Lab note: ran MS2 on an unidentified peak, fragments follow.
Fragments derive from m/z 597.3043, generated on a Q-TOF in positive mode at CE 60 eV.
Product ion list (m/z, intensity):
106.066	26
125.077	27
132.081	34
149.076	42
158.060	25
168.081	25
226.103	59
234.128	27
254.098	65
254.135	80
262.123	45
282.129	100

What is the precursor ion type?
[2M+H]+
Formula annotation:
C18H19FN2O
What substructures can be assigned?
amide; primary amine; benzene ring; aryl fluoride
Structure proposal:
NCc1cccc(NC(=O)C2(c3ccc(F)cc3)CCC2)c1
